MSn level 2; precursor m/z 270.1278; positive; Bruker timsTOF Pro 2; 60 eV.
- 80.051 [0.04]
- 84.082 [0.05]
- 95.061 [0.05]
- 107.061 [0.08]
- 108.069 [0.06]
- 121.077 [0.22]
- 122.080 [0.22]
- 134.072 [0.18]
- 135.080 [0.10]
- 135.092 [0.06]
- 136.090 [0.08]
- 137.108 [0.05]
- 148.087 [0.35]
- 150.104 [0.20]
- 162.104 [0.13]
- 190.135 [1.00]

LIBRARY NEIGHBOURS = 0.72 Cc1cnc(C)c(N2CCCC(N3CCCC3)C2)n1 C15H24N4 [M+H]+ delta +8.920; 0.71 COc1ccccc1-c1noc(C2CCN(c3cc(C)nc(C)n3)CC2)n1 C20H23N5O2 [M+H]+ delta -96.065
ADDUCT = [M+H]+
CANDIDATE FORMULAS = C9H20FN3O3S (-1.6 ppm), C7H14F3N7O (-2.5 ppm), C12H19N3O2S (+2.7 ppm), C11H24ClNO2S (-4.1 ppm), C14H17F2NO2 (-8.2 ppm); 19 CHNOPSFCl formulas within 10 ppm
FORMULA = C12H19N3O2S
FRAGMENTS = 190.135 C11H16N3+, 148.087 C8H10N3+, 121.077 C7H9N2+
NAME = 4-[6-(propan-2-yl)pyrimidin-4-yl]-1lambda6,4-thiazepane-1,1-dione
SMILES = CC(C)c1cc(N2CCCS(=O)(=O)CC2)ncn1
